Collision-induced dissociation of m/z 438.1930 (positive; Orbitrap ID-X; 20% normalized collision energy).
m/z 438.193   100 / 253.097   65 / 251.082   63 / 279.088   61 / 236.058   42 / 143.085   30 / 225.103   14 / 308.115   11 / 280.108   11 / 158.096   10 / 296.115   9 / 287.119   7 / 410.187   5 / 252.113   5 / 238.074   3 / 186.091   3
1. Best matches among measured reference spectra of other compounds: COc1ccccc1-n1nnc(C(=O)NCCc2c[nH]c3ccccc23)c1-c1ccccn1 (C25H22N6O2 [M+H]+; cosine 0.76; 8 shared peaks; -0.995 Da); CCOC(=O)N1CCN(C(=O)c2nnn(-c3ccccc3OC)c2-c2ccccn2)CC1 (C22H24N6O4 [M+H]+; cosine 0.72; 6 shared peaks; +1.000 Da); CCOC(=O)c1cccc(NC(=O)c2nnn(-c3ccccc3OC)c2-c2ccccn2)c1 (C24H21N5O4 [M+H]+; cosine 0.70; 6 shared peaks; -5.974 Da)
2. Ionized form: [M+H]+
3. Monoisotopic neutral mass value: 437.1852
4. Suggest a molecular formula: C26H23N5O2
5. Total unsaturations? 18
6. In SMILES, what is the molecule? COc1ccccc1-n1nnc(C(=O)N2CC=C(c3ccccc3)CC2)c1-c1ccccn1
